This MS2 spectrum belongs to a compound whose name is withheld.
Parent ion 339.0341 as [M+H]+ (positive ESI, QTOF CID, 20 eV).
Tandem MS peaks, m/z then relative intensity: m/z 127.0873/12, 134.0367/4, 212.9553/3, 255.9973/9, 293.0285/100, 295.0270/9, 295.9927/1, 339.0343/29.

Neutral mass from [M+H]+: 339.0341 - 1.0073 = 338.0268 Da.
Allowing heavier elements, C14H15BrN2O3 fits at +0.6 ppm (RDBE 8).
Top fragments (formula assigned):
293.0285 C13H14BrN2O+, loss of formic acid (or H2O + CO) (CH2O2)
255.9973 C10H11BrNO2+, loss of C4H5NO
134.0367 C8H6O2+, loss of C6H10BrN2O
127.0873 C6H11N2O+, loss of C8H5BrO2
Spectrum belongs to 2-(3-bromophenyl)-2-{methyl[(4-methyl-1,2-oxazol-3-yl)methyl]amino}acetic acid (C14H15BrN2O3); structure given as Cc1conc1CN(C)C(C(=O)O)c1cccc(Br)c1.
Some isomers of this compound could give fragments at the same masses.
